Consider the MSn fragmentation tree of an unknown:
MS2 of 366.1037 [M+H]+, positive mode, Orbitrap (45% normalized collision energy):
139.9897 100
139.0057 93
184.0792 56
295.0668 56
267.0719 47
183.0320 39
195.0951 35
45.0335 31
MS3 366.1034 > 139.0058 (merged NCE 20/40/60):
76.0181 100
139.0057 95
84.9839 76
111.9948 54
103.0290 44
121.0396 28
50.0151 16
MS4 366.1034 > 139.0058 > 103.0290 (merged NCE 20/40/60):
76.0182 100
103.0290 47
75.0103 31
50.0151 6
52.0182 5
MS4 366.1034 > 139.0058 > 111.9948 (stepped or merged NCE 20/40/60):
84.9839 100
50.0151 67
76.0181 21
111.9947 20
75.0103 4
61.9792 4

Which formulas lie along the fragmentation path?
C17H21ClN3O2S+ -(C11H17NO2S)-> C6H4ClN2+ -(ClH)-> C6H3N2+
C17H21ClN3O2S+ -(C11H17NO2S)-> C6H4ClN2+ -(CHN)-> C5H3ClN+
Formula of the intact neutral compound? C17H20ClN3O2S. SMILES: CC(C)(C)c1csc(C2CN(C(=O)c3ccncc3Cl)CCO2)n1.
